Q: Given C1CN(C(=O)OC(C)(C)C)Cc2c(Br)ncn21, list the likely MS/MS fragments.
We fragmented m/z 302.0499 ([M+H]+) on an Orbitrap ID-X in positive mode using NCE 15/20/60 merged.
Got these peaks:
302.050	13
245.987	100
223.944	9
201.997	53
158.955	35
131.944	2
97.076	2
44.049	8
